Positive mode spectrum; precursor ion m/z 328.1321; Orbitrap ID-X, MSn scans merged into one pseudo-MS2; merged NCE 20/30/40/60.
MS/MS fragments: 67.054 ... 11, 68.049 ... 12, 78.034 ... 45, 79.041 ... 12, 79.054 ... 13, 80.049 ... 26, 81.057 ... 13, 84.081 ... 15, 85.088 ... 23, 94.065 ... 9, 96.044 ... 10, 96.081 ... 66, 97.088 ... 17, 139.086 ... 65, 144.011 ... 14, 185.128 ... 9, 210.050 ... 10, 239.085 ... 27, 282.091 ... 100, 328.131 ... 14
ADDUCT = [M+H]+
FORMULA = C14H21N3O4S
DIAGNOSTIC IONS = 84.081 = tetrahydropyridinium (piperidine type)
SMILES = CCOC(=O)NCC1CCN(S(=O)(=O)c2cccnc2)CC1
